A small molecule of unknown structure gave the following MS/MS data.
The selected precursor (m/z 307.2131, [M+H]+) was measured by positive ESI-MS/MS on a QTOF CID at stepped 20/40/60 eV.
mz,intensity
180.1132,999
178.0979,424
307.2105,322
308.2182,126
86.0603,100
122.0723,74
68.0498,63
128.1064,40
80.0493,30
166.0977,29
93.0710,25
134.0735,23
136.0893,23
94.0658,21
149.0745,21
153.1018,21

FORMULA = C16H26N4O2
SMILES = OC1(CNCc2cnc(N3CCOCC3)nc2)CCCCC1
